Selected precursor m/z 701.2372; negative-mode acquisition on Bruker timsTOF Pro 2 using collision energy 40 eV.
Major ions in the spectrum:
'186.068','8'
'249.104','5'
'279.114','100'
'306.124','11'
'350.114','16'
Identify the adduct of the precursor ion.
[2M-H]-
Neutral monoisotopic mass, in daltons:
351.1219
Predicted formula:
C19H17N3O4
Key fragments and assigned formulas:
350.114 C19H16N3O4-; 306.124 C18H16N3O2-; 186.068 C10H8N3O-
Top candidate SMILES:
COc1ccc(CNC(=O)c2ccc(-n3cccn3)cc2)cc1C(=O)O
